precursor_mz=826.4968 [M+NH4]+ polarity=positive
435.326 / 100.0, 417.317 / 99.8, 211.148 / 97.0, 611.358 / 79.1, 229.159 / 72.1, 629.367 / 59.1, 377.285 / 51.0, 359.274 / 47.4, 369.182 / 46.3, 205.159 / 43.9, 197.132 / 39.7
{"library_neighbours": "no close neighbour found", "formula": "C43H68O14", "fragments": "611.358 C36H51O8+; 435.326 C30H43O2+; 211.148 C16H19+", "name": "Gymnemic acid II", "smiles": "CCC(C)C(=O)OC1C(O)C2(COC(C)=O)C(O)CC3(C)C(=CCC4C5(C)CCC(OC6OC(C(=O)O)C(O)C(O)C6O)C(C)(CO)C5CCC43C)C2CC1(C)C", "reported_from": "Gymnema sylvestre", "instrument": "Orbitrap ID-X", "collision_energy": "NCE 20"}
